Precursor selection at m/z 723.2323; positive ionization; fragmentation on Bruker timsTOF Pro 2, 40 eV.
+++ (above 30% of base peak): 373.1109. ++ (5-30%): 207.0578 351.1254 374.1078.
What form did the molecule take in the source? [2M+Na]+
Monoisotopic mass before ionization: 350.1213
Elemental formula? C16H19FN4O2S
Calculated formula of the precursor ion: C32H38F2N8NaO4S2+
